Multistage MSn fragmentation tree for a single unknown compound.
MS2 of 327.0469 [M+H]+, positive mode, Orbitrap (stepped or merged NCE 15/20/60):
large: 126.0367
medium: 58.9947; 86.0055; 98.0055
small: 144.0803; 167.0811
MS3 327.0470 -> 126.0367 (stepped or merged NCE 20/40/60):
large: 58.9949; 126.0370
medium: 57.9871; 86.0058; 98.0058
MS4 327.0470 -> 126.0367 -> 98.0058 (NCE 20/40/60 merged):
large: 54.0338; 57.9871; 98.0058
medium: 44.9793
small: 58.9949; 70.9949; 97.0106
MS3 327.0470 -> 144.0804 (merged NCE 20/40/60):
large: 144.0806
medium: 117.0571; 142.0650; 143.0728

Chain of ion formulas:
C13H15N2O4S2+ -(C7H7NO4S)-> C6H8NS+ -(C2H4)-> C4H4NS+
{"formula": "C13H14N2O4S2", "smiles": "s1ccnc1C(C)(C)NS(=O)(=O)c1cccc(C(=O)O)c1"}
